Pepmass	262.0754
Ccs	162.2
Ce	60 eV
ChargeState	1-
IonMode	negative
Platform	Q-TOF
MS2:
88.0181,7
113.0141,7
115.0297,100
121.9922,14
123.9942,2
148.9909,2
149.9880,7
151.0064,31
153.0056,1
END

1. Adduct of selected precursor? [M-H]-
2. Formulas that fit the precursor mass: C13H14ClN3O (+0.5 ppm), C7H15F2NO7 (+3.9 ppm), C14H9N5O (+7.5 ppm), C8H14FN5O2S (-9.7 ppm); 23 CHNOPSFCl formulas within 10 ppm
3. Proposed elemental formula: C13H14ClN3O
4. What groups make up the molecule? amide, benzene ring, pyrazole, aryl chloride
5. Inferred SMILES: O=C(NC1(CC)CC1)c1n[nH]c2ccc(Cl)cc12
